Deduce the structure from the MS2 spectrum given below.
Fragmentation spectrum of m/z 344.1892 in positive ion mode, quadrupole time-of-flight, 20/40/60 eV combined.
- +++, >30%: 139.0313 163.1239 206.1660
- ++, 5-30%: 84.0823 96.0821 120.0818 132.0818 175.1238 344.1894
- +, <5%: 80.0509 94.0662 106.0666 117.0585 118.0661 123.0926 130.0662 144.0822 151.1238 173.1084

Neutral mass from [M+H]+: 344.1892 - 1.0073 = 343.1819 Da.
Only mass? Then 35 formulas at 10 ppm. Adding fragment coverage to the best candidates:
C15H23F2N5O2 -0.2 ppm, 100%
C20H26ClN3 +1.2 ppm, 100%
C18H22FN5O +3.2 ppm, 100%
C18H25N5S -3.3 ppm, 100%
C12H24F3N5O3 -3.5 ppm, 100%
C20H26ClN3 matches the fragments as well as C18H22FN5O; still, the formula is C18H22FN5O (+3.2 ppm, RDBE 10).
Top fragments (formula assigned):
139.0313 C6H4FN2O+, loss of C12H19N3
96.0821 C6H10N+, loss of C12H13FN4O
84.0823 C5H10N+, loss of C13H13FN4O
Output: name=1-(3-fluoropyridin-4-yl)-3-methyl-3-{[(2R,3S)-1-methyl-2-(pyridin-3-yl)pyrrolidin-3-yl]methyl}urea; formula=C18H22FN5O; smiles=O=C(Nc1ccncc1F)N(C)CC1CCN(C)C1c1cccnc1
